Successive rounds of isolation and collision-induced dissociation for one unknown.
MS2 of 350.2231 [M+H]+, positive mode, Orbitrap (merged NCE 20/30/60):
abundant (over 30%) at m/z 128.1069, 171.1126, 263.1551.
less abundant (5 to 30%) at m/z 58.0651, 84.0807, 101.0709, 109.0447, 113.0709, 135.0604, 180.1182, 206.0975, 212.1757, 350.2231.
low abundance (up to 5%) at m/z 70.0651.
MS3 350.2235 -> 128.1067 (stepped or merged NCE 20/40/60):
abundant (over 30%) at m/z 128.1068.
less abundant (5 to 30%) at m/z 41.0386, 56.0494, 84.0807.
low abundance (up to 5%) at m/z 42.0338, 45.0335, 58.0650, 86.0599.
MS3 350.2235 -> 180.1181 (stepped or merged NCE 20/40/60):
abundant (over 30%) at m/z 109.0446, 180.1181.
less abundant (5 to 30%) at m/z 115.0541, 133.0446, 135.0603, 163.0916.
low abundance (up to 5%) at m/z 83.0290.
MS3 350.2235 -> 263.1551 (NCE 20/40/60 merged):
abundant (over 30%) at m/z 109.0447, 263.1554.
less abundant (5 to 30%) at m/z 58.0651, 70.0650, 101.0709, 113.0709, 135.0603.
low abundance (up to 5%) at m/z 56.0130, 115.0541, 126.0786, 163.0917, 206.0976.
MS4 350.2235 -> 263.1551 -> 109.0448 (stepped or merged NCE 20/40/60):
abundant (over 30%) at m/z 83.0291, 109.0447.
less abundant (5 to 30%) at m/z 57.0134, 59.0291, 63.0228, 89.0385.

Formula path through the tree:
C19H29FN3O2+ -(C12H15FN2O)-> C7H14NO+
C19H29FN3O2+ -(C8H14N2O2)-> C11H15FN+
C19H29FN3O2+ -(C4H9NO)-> C15H20FN2O+ -(C8H14N2O)-> C7H6F+
Formula: C19H28FN3O2
Smiles: CC(CN1CCOCC1)NC(=O)N1CCCC1Cc1ccc(F)cc1
